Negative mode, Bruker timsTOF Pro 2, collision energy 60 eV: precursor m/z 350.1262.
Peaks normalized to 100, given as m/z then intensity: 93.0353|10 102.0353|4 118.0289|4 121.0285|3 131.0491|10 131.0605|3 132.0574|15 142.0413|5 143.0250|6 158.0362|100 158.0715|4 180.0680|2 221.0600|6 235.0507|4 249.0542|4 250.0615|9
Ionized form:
[M-H]-
Neutral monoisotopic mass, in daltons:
351.1331
Assign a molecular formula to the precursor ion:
C18H16N5O3-
Propose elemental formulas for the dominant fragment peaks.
158.0715 C9H8N3-; 118.0289 C7H4NO-; 102.0353 C7H4N-; 93.0353 C6H5O-
Assignment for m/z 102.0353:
C7H4N-
If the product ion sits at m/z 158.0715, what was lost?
C9H8N2O3
So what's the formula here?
C18H17N5O3
Rings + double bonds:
13
Q: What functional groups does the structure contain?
amide, benzene ring
Annotation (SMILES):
n1nnn(C(C)C)c1-c1ccccc1NC(=O)c1ccc2c(c1)OCO2
Name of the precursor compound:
N-{2-[1-(propan-2-yl)-1H-1,2,3,4-tetrazol-5-yl]phenyl}-1,3-dioxaindane-5-carboxamide
